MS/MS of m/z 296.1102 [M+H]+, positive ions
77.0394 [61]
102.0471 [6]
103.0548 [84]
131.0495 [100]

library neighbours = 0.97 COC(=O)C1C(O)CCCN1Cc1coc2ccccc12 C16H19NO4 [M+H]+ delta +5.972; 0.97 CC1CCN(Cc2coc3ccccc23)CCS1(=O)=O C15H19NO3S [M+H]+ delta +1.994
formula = C15H15F2NO3
precursor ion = C15H16F2NO3+
smiles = O=C(O)C1CCN(Cc2coc3ccccc23)CC1(F)F
name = 1-[(1-benzofuran-3-yl)methyl]-3,3-difluoropiperidine-4-carboxylic acid
instrument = Bruker timsTOF Pro 2
collision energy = 60 eV
ccs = 162.6
